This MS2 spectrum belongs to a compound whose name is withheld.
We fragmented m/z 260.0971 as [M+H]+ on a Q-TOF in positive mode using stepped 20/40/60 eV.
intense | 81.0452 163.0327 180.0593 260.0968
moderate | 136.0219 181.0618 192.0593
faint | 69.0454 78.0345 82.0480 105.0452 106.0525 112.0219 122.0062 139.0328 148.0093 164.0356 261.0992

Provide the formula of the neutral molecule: C12H13N5S. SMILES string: Cc1nc(NCc2ncc[nH]2)c2c(C)csc2n1.
